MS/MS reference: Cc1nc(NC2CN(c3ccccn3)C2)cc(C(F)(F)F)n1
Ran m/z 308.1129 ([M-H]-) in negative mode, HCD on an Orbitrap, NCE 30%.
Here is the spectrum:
m/z        I %        Annotation
93.0451    41         C5H5N2-
149.0322   23         C5H4F3N2-
175.0478   14         C7H6F3N2-
176.0431   10         C6H5F3N3-
182.0524   3          C8H6F2N3-
194.0523   3          C9H6F2N3-
200.0429   18         C8H5F3N3-
202.0586   100        C8H7F3N3-
214.0586   3          C9H7F3N3-
308.1116   27         C14H13F3N5-
